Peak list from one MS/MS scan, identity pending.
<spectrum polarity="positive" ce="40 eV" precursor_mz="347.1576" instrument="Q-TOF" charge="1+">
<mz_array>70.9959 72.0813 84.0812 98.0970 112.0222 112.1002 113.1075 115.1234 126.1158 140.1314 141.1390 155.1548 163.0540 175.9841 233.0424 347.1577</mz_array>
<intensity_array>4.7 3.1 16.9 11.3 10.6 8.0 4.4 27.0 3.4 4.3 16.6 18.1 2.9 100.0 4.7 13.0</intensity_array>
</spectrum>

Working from [M+H]+: M = 347.1576 - 1.0073 = 346.1503 Da.
66 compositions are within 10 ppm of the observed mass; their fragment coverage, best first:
C12H20F2N8S +1.0 ppm, 100%
C14H26N4O2S2 +1.7 ppm, 100%
C19H23FN2OS -3.4 ppm, 98%
Candidates C14H26N4O2S2 and C12H20F2N8S explain the spectrum equally; C14H26N4O2S2 is correct (+1.7 ppm, RDBE 4).
Key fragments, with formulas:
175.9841 C5H6NO2S2+, loss of C9H21N3
155.1548 C9H19N2+, loss of C5H8N2O2S2
141.1390 C8H17N2+, loss of C6H10N2O2S2
115.1234 C6H15N2+, loss of C8H12N2O2S2
84.0812 C5H10N+, loss of C9H17N3O2S2
Note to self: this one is CCN1CCN(C(C)CNS(=O)(=O)c2sc(C)nc2C)CC1, C14H26N4O2S2.
